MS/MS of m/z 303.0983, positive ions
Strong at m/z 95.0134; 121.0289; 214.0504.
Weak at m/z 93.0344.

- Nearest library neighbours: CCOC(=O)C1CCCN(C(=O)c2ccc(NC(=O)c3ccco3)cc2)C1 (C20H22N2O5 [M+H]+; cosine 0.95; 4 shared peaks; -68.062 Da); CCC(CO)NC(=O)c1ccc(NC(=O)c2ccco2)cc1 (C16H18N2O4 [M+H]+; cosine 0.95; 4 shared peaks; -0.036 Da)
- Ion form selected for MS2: [M+H]+
- Give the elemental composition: C15H14N2O5
- What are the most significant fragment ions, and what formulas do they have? 214.0504 C12H8NO3+, 95.0134 C5H3O2+
- Can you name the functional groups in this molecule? carboxylic acid, amide, benzene ring, furan
- Deduced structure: O=C(O)CCNC(=O)c1ccc(NC(=O)c2ccco2)cc1
- Which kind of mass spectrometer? Bruker timsTOF Pro 2
- Energy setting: 20/40/60 eV combined
- Collision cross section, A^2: 173.2
